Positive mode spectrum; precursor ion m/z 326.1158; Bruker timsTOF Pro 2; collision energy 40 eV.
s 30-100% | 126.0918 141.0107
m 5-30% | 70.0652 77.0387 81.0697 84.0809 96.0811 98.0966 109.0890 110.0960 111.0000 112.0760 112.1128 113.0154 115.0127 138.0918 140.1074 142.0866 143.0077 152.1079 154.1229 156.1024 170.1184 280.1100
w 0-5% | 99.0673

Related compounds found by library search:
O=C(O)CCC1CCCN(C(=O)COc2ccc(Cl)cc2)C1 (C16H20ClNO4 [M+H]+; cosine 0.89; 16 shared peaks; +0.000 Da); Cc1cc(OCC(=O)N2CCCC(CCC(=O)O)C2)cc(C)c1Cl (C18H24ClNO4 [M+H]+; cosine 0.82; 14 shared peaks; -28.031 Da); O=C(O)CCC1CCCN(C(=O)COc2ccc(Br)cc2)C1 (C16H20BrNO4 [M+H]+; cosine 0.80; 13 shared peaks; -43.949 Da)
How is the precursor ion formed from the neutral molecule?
[M+H]+
What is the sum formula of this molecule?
C16H20ClNO4
Can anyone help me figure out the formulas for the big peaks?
141.0107 C7H6ClO+, 126.0918 C7H12NO+, 96.0811 C6H10N+
What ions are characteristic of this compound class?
84.0809 = tetrahydropyridinium (piperidine type), 77.0387 = phenyl
Structural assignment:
O=C(O)CCC1CCCN(C(=O)COc2ccccc2Cl)C1
